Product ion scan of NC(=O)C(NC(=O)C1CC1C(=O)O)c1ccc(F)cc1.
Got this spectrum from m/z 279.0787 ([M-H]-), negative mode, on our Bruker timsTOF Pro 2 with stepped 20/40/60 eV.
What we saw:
mass: 279.079 261.068 236.073 218.061 217.079 192.083 150.036 95.030
rel_int: 13.9 7.0 100.0 4.2 3.5 58.1 3.0 15.1
